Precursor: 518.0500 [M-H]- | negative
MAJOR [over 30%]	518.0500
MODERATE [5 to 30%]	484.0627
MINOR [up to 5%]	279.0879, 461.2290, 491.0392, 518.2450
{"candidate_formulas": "C21H16F2N5O5PS (-1.0 ppm), C29H12F2N3O3P (-2.2 ppm), C25H18ClN5O2S2 (-3.4 ppm), C17H18F4NO11P (+3.7 ppm), C26H15F6NS2 (+4.4 ppm); 285 CHNOPSFCl formulas within 5 ppm", "formula": "C25H18ClN5O2S2", "fragments": "491.0392 C24H16ClN4O2S2-, 279.0879 C15H11N4O2-", "neutral_losses": "CHN (hydrogen cyanide) to 491.0392", "class": "Organoheterocyclic compounds > Pyridines and derivatives > Phenylpyridines", "smiles": "N#Cc1c(N)nc(SCc2csc(-c3ccc(Cl)cc3)n2)c(C#N)c1-c1ccc(OCCO)cc1", "name": "Capadenoson", "instrument": "Orbitrap ID-X", "collision_energy": "20% (normalized)"}
